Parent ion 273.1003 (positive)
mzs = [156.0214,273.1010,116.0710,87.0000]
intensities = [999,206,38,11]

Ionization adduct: [M+H]+
Formulas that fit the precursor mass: C9H20O7S (+0.2 ppm), C12H17ClN2O3 (+0.9 ppm), C10H22ClO4P (-5.1 ppm), C7H17FN4O4S (-8.9 ppm), C10H16ClF3N2O (+9.9 ppm); 30 CHNOPSFCl formulas within 10 ppm
Proposed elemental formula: C12H17ClN2O3
Which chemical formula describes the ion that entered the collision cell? C12H18ClN2O3+
What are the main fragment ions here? 156.0214 C7H7ClNO+; 116.0710 C5H10NO2+
Compound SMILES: C1(CO)CC(O)CN1Cc1cnc(OC)c(Cl)c1
Which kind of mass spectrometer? Bruker timsTOF Pro 2
Which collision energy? 20 eV
Collision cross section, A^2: 162.1
